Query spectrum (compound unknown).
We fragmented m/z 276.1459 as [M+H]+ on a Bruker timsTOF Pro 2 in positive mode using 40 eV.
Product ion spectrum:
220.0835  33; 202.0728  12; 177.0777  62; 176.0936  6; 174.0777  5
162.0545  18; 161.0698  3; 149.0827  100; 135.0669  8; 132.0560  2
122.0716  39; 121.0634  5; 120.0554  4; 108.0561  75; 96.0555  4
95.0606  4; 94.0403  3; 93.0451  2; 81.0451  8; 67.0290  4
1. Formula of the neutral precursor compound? C13H17N5O2
2. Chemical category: Imidazopyrimidines
3. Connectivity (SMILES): Cc1cn2c(nc3c2c(=O)n(CC(C)C)c(=O)n3C)[nH]1
